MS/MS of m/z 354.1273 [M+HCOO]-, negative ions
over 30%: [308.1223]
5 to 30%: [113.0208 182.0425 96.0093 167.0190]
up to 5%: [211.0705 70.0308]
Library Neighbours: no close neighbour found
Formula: C15H17F2N3O2
Fragments: 308.1223 C15H16F2N3O2-; 211.0705 C10H9F2N2O-; 182.0425 C9H6F2NO-; 167.0190 C8H3F2NO-; 113.0208 C6H3F2-
Smiles: CCc1cc(CNC(=O)NC(C)c2ccc(F)c(F)c2)on1
Name: 1-[1-(3,4-difluorophenyl)ethyl]-3-[(3-ethyl-1,2-oxazol-5-yl)methyl]urea
Instrument: Bruker timsTOF Pro 2
Collision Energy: 20/40/60 eV combined
Ccs: 182.8
